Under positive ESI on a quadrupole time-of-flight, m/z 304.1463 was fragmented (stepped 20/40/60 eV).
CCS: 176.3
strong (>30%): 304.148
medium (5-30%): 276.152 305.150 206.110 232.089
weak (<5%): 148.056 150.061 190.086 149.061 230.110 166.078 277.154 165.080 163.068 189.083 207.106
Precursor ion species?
[M+H]+
What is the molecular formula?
C16H18FN3O2
Give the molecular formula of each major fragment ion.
276.152 C15H19FN3O+; 232.089 C12H11FN3O+; 206.110 C11H13FN3+
Compound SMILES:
Cc1cc(C)n(-c2ccc(NC(=O)C3CCCO3)cc2F)n1
